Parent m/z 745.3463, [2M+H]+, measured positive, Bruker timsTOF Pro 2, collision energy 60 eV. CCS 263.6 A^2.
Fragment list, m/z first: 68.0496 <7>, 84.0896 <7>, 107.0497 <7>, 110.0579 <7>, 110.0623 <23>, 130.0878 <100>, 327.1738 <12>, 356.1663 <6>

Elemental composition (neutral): C20H24N2O5
Suggested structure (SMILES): Cc1noc(C)c1COc1ccc(CC(=O)N2CCCCC2C(=O)O)cc1
Title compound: 1-(2-{4-[(3,5-dimethyl-1,2-oxazol-4-yl)methoxy]phenyl}acetyl)piperidine-2-carboxylic acid
